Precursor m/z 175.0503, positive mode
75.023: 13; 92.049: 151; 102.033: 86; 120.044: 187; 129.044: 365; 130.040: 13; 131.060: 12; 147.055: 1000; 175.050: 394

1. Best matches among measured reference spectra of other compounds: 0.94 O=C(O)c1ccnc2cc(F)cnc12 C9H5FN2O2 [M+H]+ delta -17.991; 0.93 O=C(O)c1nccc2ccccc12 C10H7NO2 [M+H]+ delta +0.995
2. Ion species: [M+H]+
3. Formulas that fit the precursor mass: C9H6N2O2 (+0.6 ppm), C6H10ClF3 (+4.1 ppm), C4H9F3N2S (-4.8 ppm)
4. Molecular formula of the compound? C9H6N2O2
5. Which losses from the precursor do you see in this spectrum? CO (carbon monoxide) to 147.055, CH2O2 (formic acid (or H2O + CO)) to 129.044
6. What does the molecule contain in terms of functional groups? carboxylic acid; pyridine
7. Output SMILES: O=C(O)c1ccc2cccnc2n1
8. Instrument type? Orbitrap ID-X
9. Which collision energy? NCE 20/30/60 merged
